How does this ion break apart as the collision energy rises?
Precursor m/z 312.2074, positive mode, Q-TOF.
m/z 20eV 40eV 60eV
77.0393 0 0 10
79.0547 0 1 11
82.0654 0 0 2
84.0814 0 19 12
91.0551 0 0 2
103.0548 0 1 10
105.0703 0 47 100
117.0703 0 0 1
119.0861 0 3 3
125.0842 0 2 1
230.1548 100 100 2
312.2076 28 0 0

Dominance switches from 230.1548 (C15H20NO+) to 105.0703 (C8H9+) across the collision energy range.
{"adduct": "[M+H]+", "fragments": "230.1548 C15H20NO+, 105.0703 C8H9+, 103.0548 C8H7+, 84.0814 C5H10N+, 79.0547 C6H7+, 77.0393 C6H5+", "formula": "C19H25N3O", "smiles": "Cc1ccccc1CCC(=O)N1CCCC1Cn1ccnc1C"}
